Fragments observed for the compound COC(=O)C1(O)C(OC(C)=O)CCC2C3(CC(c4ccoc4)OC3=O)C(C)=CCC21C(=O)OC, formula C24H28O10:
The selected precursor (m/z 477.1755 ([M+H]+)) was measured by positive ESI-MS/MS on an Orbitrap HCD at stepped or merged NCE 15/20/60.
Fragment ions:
    [55.0178:4] <C3H3O+>
    [173.0964:3] <C12H13O+>
    [183.0652:4] <C9H11O4+>
    [195.0808:4] <C14H11O+>
    [195.1171:8]
    [205.1016:6]
    [223.1123:13] <C16H15O+>
    [233.0968:5] <C17H13O+>
    [235.1124:4] <C17H15O+>
    [251.1072:24] <C17H15O2+>
    [357.1333:40] <C20H21O6+>
    [403.1390:100] <C21H23O8+>
